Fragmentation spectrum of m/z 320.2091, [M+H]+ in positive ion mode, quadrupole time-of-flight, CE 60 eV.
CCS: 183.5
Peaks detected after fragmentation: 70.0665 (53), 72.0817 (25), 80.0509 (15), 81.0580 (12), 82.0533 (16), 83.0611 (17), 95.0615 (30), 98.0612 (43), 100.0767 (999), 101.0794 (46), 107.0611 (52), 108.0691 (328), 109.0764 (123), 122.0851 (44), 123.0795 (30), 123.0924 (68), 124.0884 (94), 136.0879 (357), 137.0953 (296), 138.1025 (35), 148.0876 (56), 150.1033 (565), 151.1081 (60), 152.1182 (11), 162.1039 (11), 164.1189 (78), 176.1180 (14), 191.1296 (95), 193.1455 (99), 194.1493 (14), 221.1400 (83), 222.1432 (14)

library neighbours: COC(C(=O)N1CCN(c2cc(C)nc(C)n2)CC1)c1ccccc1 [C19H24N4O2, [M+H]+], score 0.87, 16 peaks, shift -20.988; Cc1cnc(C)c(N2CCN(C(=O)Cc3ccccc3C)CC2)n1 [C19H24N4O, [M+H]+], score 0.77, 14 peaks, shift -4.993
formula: C16H25N5O2
fragments: 193.1455 C10H17N4+, 150.1033 C8H12N3+, 136.0879 C7H10N3+, 108.0691 C6H8N2+, 100.0767 C5H10NO+
smiles: C1CN(C(=O)CN2CCOCC2)CCN1c1cc(C)nc(C)n1
